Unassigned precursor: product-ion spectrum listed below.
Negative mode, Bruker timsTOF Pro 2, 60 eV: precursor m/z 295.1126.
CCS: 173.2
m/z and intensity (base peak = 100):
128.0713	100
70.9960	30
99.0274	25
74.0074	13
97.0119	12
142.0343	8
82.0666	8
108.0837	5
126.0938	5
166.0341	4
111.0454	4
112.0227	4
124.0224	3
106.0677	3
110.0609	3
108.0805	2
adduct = [M-H]-
formula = C14H20N2O3S
smiles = C(CC(=O)NC1CCC(C(=O)O)C1)Cc1csc(C)n1
